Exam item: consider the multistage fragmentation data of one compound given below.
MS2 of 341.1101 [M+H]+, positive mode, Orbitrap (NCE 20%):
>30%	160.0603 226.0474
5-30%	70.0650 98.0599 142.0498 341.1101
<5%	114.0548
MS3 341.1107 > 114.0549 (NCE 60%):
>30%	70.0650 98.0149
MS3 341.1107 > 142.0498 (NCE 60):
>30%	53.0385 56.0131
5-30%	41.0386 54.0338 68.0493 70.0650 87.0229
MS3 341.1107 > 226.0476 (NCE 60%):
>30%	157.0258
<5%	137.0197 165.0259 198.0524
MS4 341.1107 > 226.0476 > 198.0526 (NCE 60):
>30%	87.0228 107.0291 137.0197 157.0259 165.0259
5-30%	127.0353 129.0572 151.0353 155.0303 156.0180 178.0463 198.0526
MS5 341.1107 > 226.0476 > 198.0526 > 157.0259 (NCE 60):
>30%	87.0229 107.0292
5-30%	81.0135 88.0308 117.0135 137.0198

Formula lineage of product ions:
C16H16F3N2O3+ -(C11H8F3NO)-> C5H8NO2+
C16H16F3N2O3+ -(C10H8F3N)-> C6H8NO3+
C16H16F3N2O3+ -(C5H9NO2)-> C11H7F3NO+ -(CO)-> C10H7F3N+ -(C2H3N)-> C8H4F3+
formula: C16H15F3N2O3
smiles: Cn1c(C(=O)N2CCC(C(=O)O)C2)cc2cc(C(F)(F)F)ccc21
